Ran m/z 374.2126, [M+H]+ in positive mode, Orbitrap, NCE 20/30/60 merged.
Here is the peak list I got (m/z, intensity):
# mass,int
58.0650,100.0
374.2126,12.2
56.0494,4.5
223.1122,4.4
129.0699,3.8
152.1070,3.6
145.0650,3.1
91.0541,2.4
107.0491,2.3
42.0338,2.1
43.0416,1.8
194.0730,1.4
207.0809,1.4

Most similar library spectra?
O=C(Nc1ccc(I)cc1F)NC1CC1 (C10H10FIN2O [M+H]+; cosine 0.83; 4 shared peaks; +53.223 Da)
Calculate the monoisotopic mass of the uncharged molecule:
373.2042
Possible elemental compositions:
C12H26F3N7O3 (+1.1 ppm), C14H32FN3O5S (+1.8 ppm), C15H34ClFN3O2P (-2.1 ppm), C25H27NO2 (+3.1 ppm), C17H32ClN5S (-3.7 ppm); 23 CHNOPSFCl formulas within 5 ppm
Write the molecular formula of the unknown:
C25H27NO2
Key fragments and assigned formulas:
223.1122 C16H15O+; 58.0650 C3H8N+; 56.0494 C3H6N+
Natural-product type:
Shikimates and Phenylpropanoids; Flavonoids
What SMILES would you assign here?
CCC(=C(c1ccc(O)cc1)c1ccc(OCCNC)cc1)c1ccccc1
So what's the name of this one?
Endoxifen
